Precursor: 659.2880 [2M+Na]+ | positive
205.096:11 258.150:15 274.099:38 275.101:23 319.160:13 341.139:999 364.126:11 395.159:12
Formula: C16H19FN4O2
Fragments: 274.099 C14H13FN3O2+
Smiles: CCNC(=O)c1ccc(C)c(NC(=O)c2cnn(CCF)c2)c1
Instrument: Bruker timsTOF Pro 2
Collision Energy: 60 eV
Ccs: 251.5
